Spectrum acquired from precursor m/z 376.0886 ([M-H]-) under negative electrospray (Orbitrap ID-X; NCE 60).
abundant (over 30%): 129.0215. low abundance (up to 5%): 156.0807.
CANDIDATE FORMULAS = C16H16FN5O3S (+0.2 ppm), C18H20ClN3O2S (-1.6 ppm), C15H23NO6S2 (-2.1 ppm), C11H19N7O4S2 (+5.0 ppm); 63 CHNOPSFCl formulas within 5 ppm
FORMULA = C18H20ClN3O2S
SMILES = Cc1ccc2cc(S(=O)(=O)NCCn3nc(C)c(Cl)c3C)ccc2c1
NAME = N-[2-(4-chloro-3,5-dimethyl-1H-pyrazol-1-yl)ethyl]-6-methyl-2-naphthalenesulfonamide
